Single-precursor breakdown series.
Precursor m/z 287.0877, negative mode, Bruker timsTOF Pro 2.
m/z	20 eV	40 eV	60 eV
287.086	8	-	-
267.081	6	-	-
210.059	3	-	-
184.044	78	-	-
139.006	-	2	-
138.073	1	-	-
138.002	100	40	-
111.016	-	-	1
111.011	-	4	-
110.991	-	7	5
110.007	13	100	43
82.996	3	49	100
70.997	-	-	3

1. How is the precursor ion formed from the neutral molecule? [M-H]-
2. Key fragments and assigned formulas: 184.044 C8H10NO2S-; 138.002 C6H4NOS-; 110.007 C5H4NS-
3. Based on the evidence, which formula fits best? C12H17FN2O3S
4. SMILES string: N(C(=O)NCCCF)c1cc(C)c(C(=O)OCC)s1
5. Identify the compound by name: ethyl 5-{[(3-fluoropropyl)carbamoyl]amino}-3-methylthiophene-2-carboxylate
